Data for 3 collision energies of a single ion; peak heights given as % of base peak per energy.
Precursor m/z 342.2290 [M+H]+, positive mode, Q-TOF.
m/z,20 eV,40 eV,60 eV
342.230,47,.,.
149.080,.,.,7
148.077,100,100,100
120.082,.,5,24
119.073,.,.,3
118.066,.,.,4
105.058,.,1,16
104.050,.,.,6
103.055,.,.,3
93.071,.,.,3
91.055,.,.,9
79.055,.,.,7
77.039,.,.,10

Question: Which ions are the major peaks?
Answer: 148.077 C9H10NO+, 120.082 C8H10N+, 105.058 C7H7N+
Question: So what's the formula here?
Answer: C19H27N5O
Question: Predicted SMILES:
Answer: CC(C)n1cnnc1C1CCCN(C(=O)c2ccc(N(C)C)cc2)C1
Question: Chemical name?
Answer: N,N-dimethyl-4-{3-[4-(propan-2-yl)-4H-1,2,4-triazol-3-yl]piperidine-1-carbonyl}aniline
